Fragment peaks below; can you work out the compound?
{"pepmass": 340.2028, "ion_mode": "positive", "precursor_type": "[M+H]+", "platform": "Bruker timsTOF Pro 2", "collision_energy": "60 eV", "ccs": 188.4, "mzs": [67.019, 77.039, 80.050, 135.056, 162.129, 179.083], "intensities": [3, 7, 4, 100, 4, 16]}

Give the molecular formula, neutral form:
C20H25N3O2
Deduced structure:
CC1Cc2c(C(=O)N3CCC(c4ccccc4)CC3)n[nH]c2C(C)O1
